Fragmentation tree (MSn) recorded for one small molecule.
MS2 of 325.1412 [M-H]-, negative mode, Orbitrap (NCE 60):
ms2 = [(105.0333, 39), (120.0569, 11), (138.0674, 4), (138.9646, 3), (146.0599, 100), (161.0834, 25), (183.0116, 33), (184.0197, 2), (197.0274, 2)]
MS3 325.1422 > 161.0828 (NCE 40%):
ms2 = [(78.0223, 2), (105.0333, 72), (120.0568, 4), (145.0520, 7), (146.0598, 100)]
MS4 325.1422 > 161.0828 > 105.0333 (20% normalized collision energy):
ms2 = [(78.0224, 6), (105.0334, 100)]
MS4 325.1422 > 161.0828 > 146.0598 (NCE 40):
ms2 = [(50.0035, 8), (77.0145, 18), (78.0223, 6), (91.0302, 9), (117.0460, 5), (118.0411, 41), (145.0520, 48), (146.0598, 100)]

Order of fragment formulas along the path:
C16H17N6O2- -(C8H8N2O2)-> C8H9N4- -(CH3)-> C7H6N4-
{"formula": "C16H18N6O2", "smiles": "COc1ncccc1CNC(=O)Nc1cnc2c(c1)c(C)nn2C"}
